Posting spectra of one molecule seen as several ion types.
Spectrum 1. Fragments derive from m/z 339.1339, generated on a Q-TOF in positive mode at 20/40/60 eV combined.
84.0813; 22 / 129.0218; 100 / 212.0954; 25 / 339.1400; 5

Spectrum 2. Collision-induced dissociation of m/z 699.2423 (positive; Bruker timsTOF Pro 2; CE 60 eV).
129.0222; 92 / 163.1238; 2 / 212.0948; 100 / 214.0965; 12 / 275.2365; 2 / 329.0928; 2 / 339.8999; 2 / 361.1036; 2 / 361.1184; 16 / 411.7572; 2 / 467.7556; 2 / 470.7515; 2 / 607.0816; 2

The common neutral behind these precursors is 338.1266 from 339.1339 as [M+H]+, 338.1265 from 699.2423 as [2M+Na]+.
formula: C14H19ClN6O2
fragments: from the [M+H]+ precursor, 212.0954 C10H15ClN3+, 129.0218 C5H6ClN2+, 84.0813 C5H10N+
smiles: COC(=O)c1cn(C2CCCN(Cc3c(Cl)cnn3C)C2)nn1
